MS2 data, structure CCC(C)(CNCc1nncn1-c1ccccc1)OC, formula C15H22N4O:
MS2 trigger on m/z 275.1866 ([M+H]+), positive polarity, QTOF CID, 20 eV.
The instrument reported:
major at m/z 146.0718 [C8H8N3+] 243.1611 [C14H19N4+].
moderate at m/z 98.0967 [C6H12N+] 130.1228 [C7H16NO+].
minor at m/z 275.1878 [C15H23N4O+] 175.0985 [C9H11N4+].
CCS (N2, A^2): 165.3
